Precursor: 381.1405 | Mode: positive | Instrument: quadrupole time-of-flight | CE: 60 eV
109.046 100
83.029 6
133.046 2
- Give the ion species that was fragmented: [M+H]+
- Give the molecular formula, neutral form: C17H21FN4O3S
- Label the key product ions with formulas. 109.046 C7H6F+
- Are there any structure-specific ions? 109.046 = fluorobenzyl
- What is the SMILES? c1cc(F)ccc1C(NC(=O)CCn1cc(S(N)(=O)=O)cn1)C1CCC1
